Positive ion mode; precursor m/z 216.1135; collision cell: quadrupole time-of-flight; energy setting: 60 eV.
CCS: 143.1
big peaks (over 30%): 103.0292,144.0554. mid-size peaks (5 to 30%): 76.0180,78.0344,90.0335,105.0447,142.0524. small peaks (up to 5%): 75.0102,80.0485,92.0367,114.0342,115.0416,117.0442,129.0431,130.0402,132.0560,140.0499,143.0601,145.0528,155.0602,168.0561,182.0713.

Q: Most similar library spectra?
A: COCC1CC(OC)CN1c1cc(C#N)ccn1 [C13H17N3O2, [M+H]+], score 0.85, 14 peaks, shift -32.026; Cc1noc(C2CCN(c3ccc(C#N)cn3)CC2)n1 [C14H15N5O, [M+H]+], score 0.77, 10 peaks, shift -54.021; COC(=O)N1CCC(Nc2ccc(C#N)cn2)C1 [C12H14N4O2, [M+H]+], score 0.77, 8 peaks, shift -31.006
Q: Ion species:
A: [M+H-CH3OH]+
Q: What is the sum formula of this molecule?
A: C13H17N3O2
Q: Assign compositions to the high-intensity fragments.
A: 144.0554 C8H6N3+; 103.0292 C6H3N2+; 76.0180 C5H2N+
Q: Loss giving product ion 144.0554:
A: C4H8O
Q: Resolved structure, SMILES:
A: COCC1CC(OC)CN1c1ncccc1C#N
